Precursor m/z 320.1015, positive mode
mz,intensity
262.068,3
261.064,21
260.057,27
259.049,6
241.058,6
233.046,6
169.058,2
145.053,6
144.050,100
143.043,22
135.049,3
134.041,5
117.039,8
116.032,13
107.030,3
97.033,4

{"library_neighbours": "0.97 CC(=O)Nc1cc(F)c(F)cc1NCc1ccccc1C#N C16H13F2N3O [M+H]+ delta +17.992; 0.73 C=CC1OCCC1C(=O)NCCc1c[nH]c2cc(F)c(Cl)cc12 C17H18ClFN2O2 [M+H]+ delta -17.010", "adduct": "[M+H]+", "neutral_mass": "319.0932", "formula": "C16H12F3N3O", "smiles": "CC(=O)Nc1cc(F)c(F)cc1NCc1cc(F)ccc1C#N", "instrument": "Bruker timsTOF Pro 2", "collision_energy": "60 eV", "ccs": "166.2"}
